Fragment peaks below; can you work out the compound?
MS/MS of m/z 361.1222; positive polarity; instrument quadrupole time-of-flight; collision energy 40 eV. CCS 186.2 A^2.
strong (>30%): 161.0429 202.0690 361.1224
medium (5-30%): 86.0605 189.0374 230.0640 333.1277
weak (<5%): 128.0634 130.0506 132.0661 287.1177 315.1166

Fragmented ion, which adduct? [M+H]+
Neutral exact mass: 360.1144
Dominant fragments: 333.1277 C17H21N2O3S+, 230.0640 C13H12NOS+, 202.0690 C12H12NS+, 86.0605 C4H8NO+
Which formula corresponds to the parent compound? C18H20N2O4S
RDBE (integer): 10
State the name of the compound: 4-{2-[2-methyl-4-(4-methylphenyl)-1,3-thiazol-5-yl]acetyl}morpholine-2-carboxylic acid
What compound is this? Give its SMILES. Cc1ccc(-c2nc(C)sc2CC(=O)N2CCOC(C(=O)O)C2)cc1
